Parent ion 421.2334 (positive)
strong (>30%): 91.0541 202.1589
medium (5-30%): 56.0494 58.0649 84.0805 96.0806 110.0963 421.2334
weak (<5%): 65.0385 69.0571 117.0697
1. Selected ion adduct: [M+H]+
2. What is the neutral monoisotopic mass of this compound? 420.2274
3. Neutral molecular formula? C23H28N6O2
4. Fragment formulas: 202.1589 C14H20N+, 96.0806 C6H10N+, 91.0541 C7H7+, 84.0805 C5H10N+, 58.0649 C3H8N+
5. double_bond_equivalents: 13
6. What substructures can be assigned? tertiary amine; benzene ring; piperidine; imidazole; pyrimidine
7. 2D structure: Cc1cn2c3c(=O)[nH]c(=O)n(C)c3nc2n1CCN1CCC(Cc2ccccc2)CC1
8. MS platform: Orbitrap ID-X, MSn scans merged into one pseudo-MS2
9. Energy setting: merged NCE 20/40/45/60
